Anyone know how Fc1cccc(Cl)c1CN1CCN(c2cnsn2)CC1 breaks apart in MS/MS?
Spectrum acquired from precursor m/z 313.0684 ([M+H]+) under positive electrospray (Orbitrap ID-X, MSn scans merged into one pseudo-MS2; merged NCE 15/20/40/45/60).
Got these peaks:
56.049 3
68.049 3
83.029 2
107.029 8
108.037 4
128.027 2
143.006 98
155.038 5
169.054 5
313.068 100
